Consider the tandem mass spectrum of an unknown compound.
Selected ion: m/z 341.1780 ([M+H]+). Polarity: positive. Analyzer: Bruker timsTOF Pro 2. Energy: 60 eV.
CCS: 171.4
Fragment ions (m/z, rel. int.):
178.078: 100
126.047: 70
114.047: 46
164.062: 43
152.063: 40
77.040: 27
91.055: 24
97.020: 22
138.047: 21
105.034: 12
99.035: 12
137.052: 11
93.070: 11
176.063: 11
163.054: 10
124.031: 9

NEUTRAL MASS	340.1699
PRECURSOR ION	C19H22FN4O+
FRAGMENTS	178.078 C9H9FN3+; 164.062 C8H7FN3+; 152.063 C7H7FN3+; 126.047 C5H5FN3+; 114.047 C4H5FN3+
FORMULA	C19H21FN4O
RDBE	11
SMILES	CN(C(=O)c1ccccc1)C1CC2CCC(C1)N2c1ncc(F)cn1
NAME	N-[8-(5-fluoropyrimidin-2-yl)-8-azabicyclo[3.2.1]octan-3-yl]-N-methylbenzamide
